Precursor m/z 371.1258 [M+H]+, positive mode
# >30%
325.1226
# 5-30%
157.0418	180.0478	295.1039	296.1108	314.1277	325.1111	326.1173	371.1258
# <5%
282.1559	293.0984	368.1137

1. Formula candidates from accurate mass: C14H21F3N2O4S (+3.0 ppm), C16H22N2O6S (-3.6 ppm), C13H19FN8S2 (+7.3 ppm); 122 CHNOPSFCl formulas within 10 ppm
2. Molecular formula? C16H22N2O6S
3. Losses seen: CH2O2 (formic acid (or H2O + CO)) to 325.1226
4. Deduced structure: COCC1(C(=O)O)CCCN1S(=O)(=O)c1ccc(C)c(NC(C)=O)c1
5. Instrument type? Bruker timsTOF Pro 2
6. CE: 20 eV
7. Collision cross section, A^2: 186.4
